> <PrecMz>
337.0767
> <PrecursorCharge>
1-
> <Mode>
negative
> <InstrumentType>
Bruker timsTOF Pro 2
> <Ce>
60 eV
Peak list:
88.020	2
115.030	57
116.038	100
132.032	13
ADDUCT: [M-H]-
FORMULA: C17H14N4O2S
FRAGMENTS: 116.038 C7H4N2-; 115.030 C7H3N2-
SMILES: CN(c1ccc2ccccc2n1)S(=O)(=O)c1c[nH]c2ncccc12
